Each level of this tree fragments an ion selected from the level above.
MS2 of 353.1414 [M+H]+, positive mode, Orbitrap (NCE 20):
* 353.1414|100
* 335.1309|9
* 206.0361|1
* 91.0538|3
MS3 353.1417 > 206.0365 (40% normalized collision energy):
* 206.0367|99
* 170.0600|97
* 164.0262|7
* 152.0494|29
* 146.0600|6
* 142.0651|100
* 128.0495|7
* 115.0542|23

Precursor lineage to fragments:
C21H22ClN2O+ -(C10H13N)-> C11H9ClNO+
Which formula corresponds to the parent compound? C21H21ClN2O. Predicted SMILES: OC1(c2cc3ccccc3nc2Cl)CCN(Cc2ccccc2)CC1.
